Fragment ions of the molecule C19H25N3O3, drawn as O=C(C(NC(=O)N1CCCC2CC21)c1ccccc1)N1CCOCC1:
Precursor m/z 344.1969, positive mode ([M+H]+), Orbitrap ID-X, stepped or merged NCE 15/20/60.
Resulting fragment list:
- >30%: 81.0696; 124.0755; 229.1335; 257.1284
- 5-30%: 79.0539; 98.0961; 132.0442; 176.1070
